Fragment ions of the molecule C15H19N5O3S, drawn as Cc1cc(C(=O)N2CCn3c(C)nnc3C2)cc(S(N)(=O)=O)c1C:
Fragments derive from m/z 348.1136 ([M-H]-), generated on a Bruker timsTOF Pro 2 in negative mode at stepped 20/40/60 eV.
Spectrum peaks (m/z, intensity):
mz,intensity
79.981,180
184.044,40
189.103,48
222.023,49
227.051,73
253.067,797
348.115,999
Collision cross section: 185.0
